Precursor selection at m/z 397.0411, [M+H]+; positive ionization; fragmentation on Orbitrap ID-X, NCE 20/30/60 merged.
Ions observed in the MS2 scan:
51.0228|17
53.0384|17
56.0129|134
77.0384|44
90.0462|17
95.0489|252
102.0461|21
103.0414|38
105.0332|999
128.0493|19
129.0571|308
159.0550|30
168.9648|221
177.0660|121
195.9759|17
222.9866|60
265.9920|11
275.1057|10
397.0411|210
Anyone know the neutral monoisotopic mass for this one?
396.0334
Which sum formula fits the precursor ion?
C17H14BrN6O+
Determine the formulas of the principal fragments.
168.9648 C7H6Br+, 77.0384 C6H5+
What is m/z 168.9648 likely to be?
C7H6Br+
Which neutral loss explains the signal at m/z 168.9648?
C10H8N6O
Fingerprint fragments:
77.0384 = phenyl
Neutral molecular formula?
C17H13BrN6O
In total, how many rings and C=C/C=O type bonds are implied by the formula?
14
Groups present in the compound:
benzene ring, aryl bromide
Best-matching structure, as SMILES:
Brc1ccccc1Cc1nnn(Cc2noc(-c3ccccc3)n2)n1
